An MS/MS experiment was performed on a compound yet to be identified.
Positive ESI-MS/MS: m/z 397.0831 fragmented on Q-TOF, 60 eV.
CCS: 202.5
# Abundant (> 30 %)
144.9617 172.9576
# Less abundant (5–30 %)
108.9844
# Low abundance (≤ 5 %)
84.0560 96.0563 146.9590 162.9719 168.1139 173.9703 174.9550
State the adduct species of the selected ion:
[M+H]+
Q: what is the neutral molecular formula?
C17H18Cl2N4O3
2D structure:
c1(Cl)cc(C(=O)NCC(=O)Nc2cnn(CC3CCCO3)c2)ccc1Cl
